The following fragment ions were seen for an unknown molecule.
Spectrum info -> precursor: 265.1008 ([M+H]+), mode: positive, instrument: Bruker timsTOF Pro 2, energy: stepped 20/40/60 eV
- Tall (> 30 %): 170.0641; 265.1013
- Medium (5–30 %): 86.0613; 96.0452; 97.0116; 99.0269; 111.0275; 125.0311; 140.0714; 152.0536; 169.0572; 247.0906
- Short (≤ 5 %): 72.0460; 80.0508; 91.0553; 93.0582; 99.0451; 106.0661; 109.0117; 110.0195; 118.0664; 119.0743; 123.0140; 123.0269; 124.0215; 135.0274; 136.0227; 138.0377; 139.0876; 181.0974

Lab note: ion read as [M+H]+, so M = 265.1008 - 1.0073 = 264.0935 Da.
How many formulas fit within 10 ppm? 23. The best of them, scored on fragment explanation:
C13H16N2O2S +1.0 ppm, 99%
C10H17FN2O3S -3.3 ppm, 97%
C8H17ClN6S +4.3 ppm, 84%
Tied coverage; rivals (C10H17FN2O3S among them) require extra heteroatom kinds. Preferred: C13H16N2O2S, +1.0 ppm, RDBE 7.
Interpreting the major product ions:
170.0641 C8H12NOS+, loss of C5H5NO
140.0714 C7H10NO2+, loss of C6H7NS
125.0311 C6H7NS+, loss of C7H10NO2
97.0116 C5H5S+, loss of C8H12N2O2
96.0452 C5H6NO+, loss of C8H11NOS
Fragment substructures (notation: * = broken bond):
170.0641 *N1CCOC(c2cccs2)C1
140.0714 *CCC(=O)N1CCOC(*)C1
97.0116 *C(*)c1cccs1
96.0452 *C(=O)CCCC#N
Pretty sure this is N#CCCCC(=O)N1CCOC(c2cccs2)C1 - formula checks out as C13H16N2O2S.
